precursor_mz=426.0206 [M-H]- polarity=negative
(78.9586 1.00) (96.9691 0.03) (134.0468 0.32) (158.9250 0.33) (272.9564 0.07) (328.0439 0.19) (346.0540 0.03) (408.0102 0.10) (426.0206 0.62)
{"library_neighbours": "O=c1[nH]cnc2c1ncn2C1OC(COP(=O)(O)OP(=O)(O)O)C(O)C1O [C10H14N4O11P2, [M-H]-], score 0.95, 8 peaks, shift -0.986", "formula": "C10H15N5O10P2", "fragments": "408.0102 C10H12N5O9P2-; 328.0439 C10H11N5O6P-; 272.9564 C5H7O9P2-; 158.9250 HO6P2-; 134.0468 C5H4N5-; 78.9586 O3P-", "neutral_losses": "H2O (water) to 408.0102, H3O4P (phosphoric acid) to 328.0439", "diagnostic_ions": "134.0468 = deprotonated adenine, 96.9691 = dihydrogen phosphate, 78.9586 = metaphosphate", "class": "Nucleosides, nucleotides, and analogues > Purine nucleotides > Purine ribonucleotides", "name": "Adenosine 5'-diphosphate", "smiles": "n1cn(C2OC(COP(=O)(O)OP(=O)(O)O)C(O)C2O)c2ncnc(N)c12", "reported_from": "Arabidopsis thaliana, Homo sapiens, Escherichia coli and others", "instrument": "Orbitrap ID-X", "collision_energy": "merged NCE 20/30/60"}
